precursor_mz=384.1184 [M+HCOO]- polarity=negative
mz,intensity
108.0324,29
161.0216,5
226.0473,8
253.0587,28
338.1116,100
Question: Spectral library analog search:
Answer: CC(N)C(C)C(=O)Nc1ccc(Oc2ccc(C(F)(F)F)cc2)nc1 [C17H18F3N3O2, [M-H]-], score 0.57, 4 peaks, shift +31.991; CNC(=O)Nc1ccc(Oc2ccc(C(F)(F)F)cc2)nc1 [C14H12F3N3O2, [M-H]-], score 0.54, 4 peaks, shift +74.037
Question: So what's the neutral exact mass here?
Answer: 339.1195
Question: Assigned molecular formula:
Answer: C16H16F3N3O2
Question: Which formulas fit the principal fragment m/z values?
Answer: 338.1116 C16H15F3N3O2-, 161.0216 C7H4F3O-, 108.0324 C5H4N2O-
Question: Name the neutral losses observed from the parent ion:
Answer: CH2O2 (formic acid from the adduct) to 338.1116
Question: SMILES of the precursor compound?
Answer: c1(Oc2ccc(C(F)(F)F)cc2)ccc(NC(=O)CC(C)N)cn1
Question: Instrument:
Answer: Orbitrap ID-X, MSn scans merged into one pseudo-MS2
Question: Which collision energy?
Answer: merged NCE 20/30/40/60
